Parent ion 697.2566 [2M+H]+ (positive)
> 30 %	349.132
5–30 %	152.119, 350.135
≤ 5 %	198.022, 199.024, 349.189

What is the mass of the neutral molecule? 348.1256. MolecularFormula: C16H20N4O3S. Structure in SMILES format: CS(=O)(=O)Nc1ccc(C(=O)N2CCCC(c3ncc[nH]3)C2)cc1. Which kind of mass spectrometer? Bruker timsTOF Pro 2. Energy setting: stepped 20/40/60 eV. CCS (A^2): 249.8.
